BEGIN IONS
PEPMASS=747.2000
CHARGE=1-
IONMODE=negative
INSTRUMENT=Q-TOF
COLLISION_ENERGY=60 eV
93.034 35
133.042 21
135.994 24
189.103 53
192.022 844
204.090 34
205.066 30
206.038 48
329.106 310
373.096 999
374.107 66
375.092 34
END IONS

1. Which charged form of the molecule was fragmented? [2M-H]-
2. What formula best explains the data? C19H19ClN2O4
3. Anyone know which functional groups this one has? carboxylic acid, amide, benzene ring, aryl chloride
4. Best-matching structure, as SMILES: Cc1nc(CNC(=O)C2CC3(C2)CC3C(=O)O)oc1-c1ccc(Cl)cc1
5. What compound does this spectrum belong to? 5-({[5-(4-chlorophenyl)-4-methyl-1,3-oxazol-2-yl]methyl}carbamoyl)spiro[2.3]hexane-1-carboxylic acid
